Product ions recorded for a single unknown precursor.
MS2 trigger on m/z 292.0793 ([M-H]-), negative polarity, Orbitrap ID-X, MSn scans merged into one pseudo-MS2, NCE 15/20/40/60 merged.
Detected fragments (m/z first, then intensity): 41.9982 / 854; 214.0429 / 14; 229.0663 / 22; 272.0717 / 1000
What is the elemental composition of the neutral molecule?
C15H13F2NO3
Chemical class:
Benzenoids > Benzene and substituted derivatives > Diphenylethers
Putative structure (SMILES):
CCc1cc(O)c(Oc2ccc(C(N)=O)cc2F)cc1F
